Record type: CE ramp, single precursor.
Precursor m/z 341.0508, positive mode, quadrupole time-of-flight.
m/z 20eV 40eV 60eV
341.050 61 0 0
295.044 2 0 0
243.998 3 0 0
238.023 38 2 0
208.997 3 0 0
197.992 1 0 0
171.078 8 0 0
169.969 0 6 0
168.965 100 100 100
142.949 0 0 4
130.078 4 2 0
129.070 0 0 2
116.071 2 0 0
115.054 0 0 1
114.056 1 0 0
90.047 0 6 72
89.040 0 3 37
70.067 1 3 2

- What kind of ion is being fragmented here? [M+H]+
- Annotated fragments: 238.023 C11H13BrN+; 168.965 C7H6Br+; 90.047 C7H6+; 89.040 C7H5+
- Provide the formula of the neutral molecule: C14H17BrN2O3
- Identify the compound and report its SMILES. C(NC(=O)CN(Cc1cccc(Br)c1)C1CC1)C(=O)O
